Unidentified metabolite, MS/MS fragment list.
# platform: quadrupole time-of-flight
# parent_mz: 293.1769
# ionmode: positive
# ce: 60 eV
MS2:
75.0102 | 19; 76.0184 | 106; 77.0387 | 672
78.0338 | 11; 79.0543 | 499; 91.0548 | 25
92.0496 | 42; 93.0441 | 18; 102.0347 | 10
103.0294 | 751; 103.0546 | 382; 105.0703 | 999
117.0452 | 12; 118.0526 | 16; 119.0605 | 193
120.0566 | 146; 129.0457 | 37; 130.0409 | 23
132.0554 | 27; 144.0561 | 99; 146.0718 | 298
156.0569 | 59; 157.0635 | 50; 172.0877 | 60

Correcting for [M+H]+, the parent compound comes out at 293.1769 - 1.0073 = 292.1696 Da.
The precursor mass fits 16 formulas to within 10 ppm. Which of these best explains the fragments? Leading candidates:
C15H21FN4O -1.1 ppm, 100%
C18H20N4 +2.8 ppm, 100%
C17H25ClN2 -3.4 ppm, 89%
C17H24O4 +7.4 ppm, 70%
C15H24N4S -8.7 ppm, 99%
Equal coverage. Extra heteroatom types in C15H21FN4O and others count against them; C18H20N4 stands (+2.8 ppm, RDBE 11).
Fragments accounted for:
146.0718 C8H8N3+, loss of C10H13N
119.0605 C7H7N2+, loss of C11H14N2
105.0703 C8H9+, loss of C10H12N4
103.0546 C8H7+, loss of C10H14N4
103.0294 C6H3N2+, loss of C12H18N2
79.0543 C6H7+, loss of C12H14N4
77.0387 C6H5+, loss of C12H16N4; phenyl
Fragment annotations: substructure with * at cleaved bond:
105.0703 *CCc1ccccc1
103.0546 *CCc1ccccc1
103.0294 *c1cc(C#N)ccn1
79.0543 *c1ccccc1
This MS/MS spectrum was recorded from c1ccc(CCN2CCN(c3cc(C#N)ccn3)CC2)cc1, which has the formula C18H20N4.
